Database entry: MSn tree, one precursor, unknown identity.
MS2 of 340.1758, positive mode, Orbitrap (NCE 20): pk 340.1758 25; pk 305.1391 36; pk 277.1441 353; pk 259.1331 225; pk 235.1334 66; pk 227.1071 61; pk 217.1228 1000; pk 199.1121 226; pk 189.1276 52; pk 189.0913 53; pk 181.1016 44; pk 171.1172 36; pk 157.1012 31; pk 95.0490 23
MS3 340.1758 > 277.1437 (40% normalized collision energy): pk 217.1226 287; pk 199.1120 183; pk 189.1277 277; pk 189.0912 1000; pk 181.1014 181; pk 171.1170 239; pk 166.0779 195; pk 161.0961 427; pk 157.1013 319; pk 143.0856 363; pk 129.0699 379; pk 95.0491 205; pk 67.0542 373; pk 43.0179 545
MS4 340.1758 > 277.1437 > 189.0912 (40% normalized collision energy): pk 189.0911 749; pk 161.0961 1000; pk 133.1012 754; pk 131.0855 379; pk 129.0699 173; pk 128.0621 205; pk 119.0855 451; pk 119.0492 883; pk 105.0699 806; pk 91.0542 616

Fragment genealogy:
C17H26NO6+ -(CH5NO2)-> C16H21O4+ -(C4H8O2)-> C12H13O2+
Adduct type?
[M+NH4]+
What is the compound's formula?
C17H22O6
Can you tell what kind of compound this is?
Lipids and lipid-like molecules > Prenol lipids > Terpene lactones
Classify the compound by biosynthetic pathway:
Terpenoids / Sesquiterpenoids / Guaiane sesquiterpenoids
Best-matching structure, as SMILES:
C=C1CCC2C(OC(=O)C2(O)COC(C)=O)C2C(=C)C(O)CC12
Molecule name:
Solstitialin A 13-acetate
Note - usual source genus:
Centaurea
